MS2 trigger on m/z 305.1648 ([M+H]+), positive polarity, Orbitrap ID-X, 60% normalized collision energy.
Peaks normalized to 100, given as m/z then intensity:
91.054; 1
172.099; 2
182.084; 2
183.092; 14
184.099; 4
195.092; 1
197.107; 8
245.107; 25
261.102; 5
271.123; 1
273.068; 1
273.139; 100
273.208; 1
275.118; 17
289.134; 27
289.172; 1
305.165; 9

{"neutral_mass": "304.1576", "precursor_ion": "C20H21N2O+", "neutral_losses": "CH4O (methanol) to 273.139", "formula": "C20H20N2O", "rdbe": "12", "smiles": "C1CCc2c(nc3ccccc3c2Nc2ccccc2OC)C1"}
